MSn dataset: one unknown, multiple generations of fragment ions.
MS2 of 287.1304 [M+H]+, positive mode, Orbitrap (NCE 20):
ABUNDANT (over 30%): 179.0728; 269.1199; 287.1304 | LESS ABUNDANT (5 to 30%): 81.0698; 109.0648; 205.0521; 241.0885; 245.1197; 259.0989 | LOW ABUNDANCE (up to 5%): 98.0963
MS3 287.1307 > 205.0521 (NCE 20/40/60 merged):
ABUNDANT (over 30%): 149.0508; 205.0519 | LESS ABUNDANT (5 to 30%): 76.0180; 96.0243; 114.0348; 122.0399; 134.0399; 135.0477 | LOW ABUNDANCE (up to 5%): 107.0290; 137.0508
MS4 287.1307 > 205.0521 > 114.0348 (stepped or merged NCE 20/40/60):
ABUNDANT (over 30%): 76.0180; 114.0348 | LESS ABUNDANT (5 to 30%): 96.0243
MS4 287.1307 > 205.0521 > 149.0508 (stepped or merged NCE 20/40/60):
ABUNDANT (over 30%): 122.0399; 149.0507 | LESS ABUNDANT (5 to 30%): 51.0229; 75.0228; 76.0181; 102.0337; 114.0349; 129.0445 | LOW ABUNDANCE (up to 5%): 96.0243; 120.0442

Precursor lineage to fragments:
C15H16FN4O+ -(C6H10)-> C9H6FN4O+ -(CN2O)-> C8H6FN2+
Question: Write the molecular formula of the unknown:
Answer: C15H15FN4O
Question: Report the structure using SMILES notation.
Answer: O=C(Nc1ccn(-c2ncccc2F)n1)C1CC12CCC2
